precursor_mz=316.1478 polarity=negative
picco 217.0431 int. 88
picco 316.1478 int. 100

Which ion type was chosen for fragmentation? [M-H]-
What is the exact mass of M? 317.1562
Candidate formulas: C11H26Cl2FN5 (+0.5 ppm), C10H20FN9S (+1.4 ppm), C18H24NO2P (+1.9 ppm), C17H23N3OS (-3.5 ppm), C11H22F3N3O4 (-3.7 ppm); 14 CHNOPSFCl formulas within 5 ppm
What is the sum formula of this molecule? C17H23N3OS
Peak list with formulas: 217.0431 C11H9N2OS-
Calculate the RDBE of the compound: 8
Canonical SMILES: Cc1cc2nc(SCC(=O)N3CCCCCC3)[nH]c2cc1C
Which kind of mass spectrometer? Orbitrap ID-X
Energy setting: NCE 20%
